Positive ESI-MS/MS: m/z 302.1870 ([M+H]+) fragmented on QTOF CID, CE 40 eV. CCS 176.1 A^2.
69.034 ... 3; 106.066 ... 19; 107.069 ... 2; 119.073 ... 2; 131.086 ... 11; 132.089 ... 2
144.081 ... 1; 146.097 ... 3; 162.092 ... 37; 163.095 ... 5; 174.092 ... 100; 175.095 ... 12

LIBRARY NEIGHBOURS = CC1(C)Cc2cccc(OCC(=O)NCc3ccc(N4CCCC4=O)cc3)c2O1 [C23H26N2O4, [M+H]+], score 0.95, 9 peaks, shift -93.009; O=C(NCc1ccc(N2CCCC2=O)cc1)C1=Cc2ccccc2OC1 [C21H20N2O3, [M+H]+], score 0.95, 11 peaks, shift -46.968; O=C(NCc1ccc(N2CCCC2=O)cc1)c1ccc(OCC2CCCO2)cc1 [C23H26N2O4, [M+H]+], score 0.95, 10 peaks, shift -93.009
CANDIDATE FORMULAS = C12H26F3N3S (-0.8 ppm), C17H23N3O2 (+2.3 ppm), C14H27N3O2S (-8.9 ppm), C12H21F2N7 (-9.7 ppm); 15 CHNOPSFCl formulas within 10 ppm
FORMULA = C17H23N3O2
GROUPS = lactam; urea; benzene ring
SMILES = c1(CNC(=O)NC2CCCC2)ccc(N2CCCC2=O)cc1
